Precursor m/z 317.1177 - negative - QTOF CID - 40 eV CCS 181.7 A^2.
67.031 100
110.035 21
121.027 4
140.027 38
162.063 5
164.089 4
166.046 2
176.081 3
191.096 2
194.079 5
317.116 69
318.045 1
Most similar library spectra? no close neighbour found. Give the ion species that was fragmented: [M-H]-. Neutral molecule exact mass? 318.1247. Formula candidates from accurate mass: C11H16F2N6O3 (-0.7 ppm), C16H19ClN4O (+0.7 ppm), C21H18O3 (-1.9 ppm), C10H24Cl2N4O3 (+7.6 ppm); 60 CHNOPSFCl formulas within 10 ppm. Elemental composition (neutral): C16H19ClN4O. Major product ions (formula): 140.027 C7H7ClN-, 110.035 C4H4N3O-, 67.031 C3H3N2-. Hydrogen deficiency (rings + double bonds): 9. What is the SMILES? c1(C(=O)NCC2CCN(c3cc(Cl)ccc3C)C2)cc[nH]n1.
